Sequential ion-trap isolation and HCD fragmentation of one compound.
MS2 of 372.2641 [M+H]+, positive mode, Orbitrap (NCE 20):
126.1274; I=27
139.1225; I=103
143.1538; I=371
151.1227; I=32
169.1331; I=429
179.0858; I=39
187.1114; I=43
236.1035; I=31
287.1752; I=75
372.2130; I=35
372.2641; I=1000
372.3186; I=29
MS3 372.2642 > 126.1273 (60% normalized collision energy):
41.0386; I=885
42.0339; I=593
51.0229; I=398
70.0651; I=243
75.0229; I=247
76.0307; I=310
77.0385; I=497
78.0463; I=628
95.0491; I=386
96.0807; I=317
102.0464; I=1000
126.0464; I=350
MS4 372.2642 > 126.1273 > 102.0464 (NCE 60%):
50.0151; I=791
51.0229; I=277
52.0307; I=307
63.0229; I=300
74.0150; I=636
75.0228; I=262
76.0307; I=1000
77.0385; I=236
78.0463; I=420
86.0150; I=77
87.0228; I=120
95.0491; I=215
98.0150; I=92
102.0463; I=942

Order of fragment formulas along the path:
C22H34N3O2+ -(C14H18N2O2)-> C8H16N+ -(H10N)-> C8H6+
formula	C22H33N3O2
smiles	C1(NC(=O)NC(C)CN2CCCCC2)c2ccccc2CC12CCOCC2
